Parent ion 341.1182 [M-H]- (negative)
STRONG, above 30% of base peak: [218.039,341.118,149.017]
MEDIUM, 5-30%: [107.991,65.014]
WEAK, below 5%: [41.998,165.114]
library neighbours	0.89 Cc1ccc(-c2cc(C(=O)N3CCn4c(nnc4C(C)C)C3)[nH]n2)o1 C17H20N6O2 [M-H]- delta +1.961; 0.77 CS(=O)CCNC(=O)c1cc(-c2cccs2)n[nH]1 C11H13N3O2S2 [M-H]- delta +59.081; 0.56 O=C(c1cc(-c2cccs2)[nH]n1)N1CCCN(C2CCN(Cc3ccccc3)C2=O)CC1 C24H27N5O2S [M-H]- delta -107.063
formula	C16H18N6OS
fragments	218.039 C10H8N3OS-; 149.017 C7H5N2S-; 65.014 C3HN2-
diagnostic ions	41.998 = cyanate
smiles	CC(C)c1nnc2n1CCN(C(=O)c1cc(-c3cccs3)[nH]n1)C2
name	5-[3-(PROPAN-2-YL)-5H,6H,7H,8H-[1,2,4]TRIAZOLO[4,3-A]PYRAZINE-7-CARBONYL]-3-(THIOPHEN-2-YL)-1H-PYRAZOLE
instrument	Orbitrap ID-X
collision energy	NCE 20/30/60 merged
